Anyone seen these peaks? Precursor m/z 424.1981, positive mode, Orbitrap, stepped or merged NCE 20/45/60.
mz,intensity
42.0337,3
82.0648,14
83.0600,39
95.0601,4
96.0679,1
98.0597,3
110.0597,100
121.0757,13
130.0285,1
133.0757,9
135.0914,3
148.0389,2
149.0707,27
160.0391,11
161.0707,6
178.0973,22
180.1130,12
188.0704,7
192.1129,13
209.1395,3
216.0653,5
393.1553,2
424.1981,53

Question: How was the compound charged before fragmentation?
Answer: [M+H]+
Question: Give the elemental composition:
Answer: C22H25N5O4
Question: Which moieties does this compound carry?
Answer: amide, lactam, imide, benzene ring, imidazole
Question: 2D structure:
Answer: CN1C(=O)CC(CNC(=O)CCCN2C(=O)c3ccccc3C2=O)C1c1nccn1C
